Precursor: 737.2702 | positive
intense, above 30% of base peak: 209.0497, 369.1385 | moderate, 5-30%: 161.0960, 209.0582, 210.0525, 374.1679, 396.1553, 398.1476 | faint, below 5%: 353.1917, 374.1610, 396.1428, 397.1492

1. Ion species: [2M+H]+
2. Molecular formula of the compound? C19H20N4O2S
3. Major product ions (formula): 209.0497 C8H9N4OS+, 161.0960 C11H13O+
4. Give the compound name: N-(2,2-dimethyl-3,4-dihydro-2H-1-benzopyran-4-yl)-2-(1-methyl-1H-pyrazol-4-yl)-1,3-thiazole-4-carboxamide
5. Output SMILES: Cn1cc(-c2nc(C(=O)NC3CC(C)(C)Oc4ccccc43)cs2)cn1
6. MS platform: Bruker timsTOF Pro 2
7. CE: 20 eV
8. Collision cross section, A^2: 262.7
